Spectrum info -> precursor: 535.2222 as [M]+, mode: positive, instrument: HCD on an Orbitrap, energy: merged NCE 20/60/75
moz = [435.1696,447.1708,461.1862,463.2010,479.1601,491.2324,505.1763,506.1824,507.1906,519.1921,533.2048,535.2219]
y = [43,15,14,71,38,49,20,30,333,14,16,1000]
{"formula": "C33H31N2O5+", "smiles": "O=C(O)c1ccc(C2=c3cc4c5c(c3Oc3c2cc2c6c3CCCN6CCC2)CCC[N+]=5CCC4)c(C(=O)O)c1"}
